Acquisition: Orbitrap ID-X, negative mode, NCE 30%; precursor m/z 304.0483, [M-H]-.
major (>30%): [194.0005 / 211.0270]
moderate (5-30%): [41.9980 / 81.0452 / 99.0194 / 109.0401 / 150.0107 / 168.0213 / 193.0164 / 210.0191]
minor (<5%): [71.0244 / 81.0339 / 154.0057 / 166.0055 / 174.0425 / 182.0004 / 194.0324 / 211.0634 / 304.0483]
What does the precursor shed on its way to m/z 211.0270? C5H3NO. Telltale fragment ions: 41.9980 = cyanate. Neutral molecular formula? C14H12ClN3O3. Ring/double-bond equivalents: 10. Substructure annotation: amide, benzene ring, furan, aryl chloride. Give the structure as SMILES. O=C(CNC(=O)c1ccc(Cl)cc1)NN=Cc1ccoc1.
